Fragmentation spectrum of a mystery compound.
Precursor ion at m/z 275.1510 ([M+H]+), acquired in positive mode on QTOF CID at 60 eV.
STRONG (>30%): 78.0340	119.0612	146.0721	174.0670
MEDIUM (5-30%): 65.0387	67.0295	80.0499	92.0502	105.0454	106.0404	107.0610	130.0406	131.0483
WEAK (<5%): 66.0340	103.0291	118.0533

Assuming [M+H]+, subtracting the adduct gives 275.1510 - 1.0073 = 274.1437 Da for the neutral.
Neutral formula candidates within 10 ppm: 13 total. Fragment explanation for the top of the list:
C11H19FN4O3 -1.4 ppm, 29%
C14H18N4O2 +2.7 ppm, 99%
C12H23N2O3P -3.3 ppm, 29%
C9H19ClN8 +5.8 ppm, 29%
C11H22N4O2S -9.6 ppm, 29%
With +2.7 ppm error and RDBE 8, C14H18N4O2 fits the fragments better than the alternatives.
Main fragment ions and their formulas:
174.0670 C9H8N3O+, loss of C5H11NO
146.0721 C8H8N3+, loss of C6H11NO2
130.0406 C7H4N3+, loss of C7H15NO2
92.0502 C6H6N+, loss of C8H13N3O2
80.0499 C5H6N+, loss of C9H13N3O2
78.0340 C5H4N+, loss of C9H15N3O2
66.0340 C4H4N+, loss of C10H15N3O2
65.0387 C5H5+, loss of C9H14N4O2
Likely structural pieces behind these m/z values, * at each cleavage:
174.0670 *C(=O)c1cnn2c(C)cc(C)nc12
146.0721 *c1cnn2c(C)cc(C)nc12
Pretty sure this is Cc1cc(C)n2ncc(C(=O)N3CCOCC3C)c2n1 - formula checks out as C14H18N4O2.
WARNING: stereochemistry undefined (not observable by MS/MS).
